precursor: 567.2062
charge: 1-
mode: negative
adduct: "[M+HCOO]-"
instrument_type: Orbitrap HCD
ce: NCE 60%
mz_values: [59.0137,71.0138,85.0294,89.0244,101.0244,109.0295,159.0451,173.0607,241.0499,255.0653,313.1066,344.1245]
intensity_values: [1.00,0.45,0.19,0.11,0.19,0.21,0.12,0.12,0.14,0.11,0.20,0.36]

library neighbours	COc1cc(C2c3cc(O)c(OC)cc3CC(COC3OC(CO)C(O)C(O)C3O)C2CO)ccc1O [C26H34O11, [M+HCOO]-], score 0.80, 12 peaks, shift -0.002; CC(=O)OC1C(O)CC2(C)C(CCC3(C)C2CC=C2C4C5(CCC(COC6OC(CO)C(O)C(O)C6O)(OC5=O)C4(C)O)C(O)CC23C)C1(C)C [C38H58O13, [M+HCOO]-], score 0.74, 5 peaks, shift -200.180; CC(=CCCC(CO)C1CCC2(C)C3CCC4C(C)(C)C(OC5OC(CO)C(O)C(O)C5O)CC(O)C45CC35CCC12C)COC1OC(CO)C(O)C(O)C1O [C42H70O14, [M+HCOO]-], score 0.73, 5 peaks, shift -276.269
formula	C26H34O11
np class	Shikimates and Phenylpropanoids / Lignans / Arylnaphthalene and aryltetralin lignans
groups	phenol; alcohol; methoxy; glycoside; benzene ring
name	Isolariciresinol 9'-O-glucoside
smiles	OC1C(O)C(CO)OC(OCC2C(CO)Cc3cc(OC)c(O)cc3C2c2ccc(O)c(OC)c2)C1O
reported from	Sedum sarmentosum, Eucalyptus globulus and 2 more
